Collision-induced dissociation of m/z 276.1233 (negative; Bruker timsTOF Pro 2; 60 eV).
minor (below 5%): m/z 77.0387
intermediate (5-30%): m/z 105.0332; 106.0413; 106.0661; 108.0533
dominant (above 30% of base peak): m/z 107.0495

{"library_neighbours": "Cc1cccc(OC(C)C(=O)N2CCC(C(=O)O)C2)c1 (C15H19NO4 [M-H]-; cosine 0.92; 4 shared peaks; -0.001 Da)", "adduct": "[M-H]-", "formula": "C15H19NO4", "fragments": "107.0495 C7H7O-; 106.0661 C7H8N-; 106.0413 C7H6O-", "smiles": "Cc1ccc(OC(C)C(=O)N2CCC(C(=O)O)C2)cc1"}
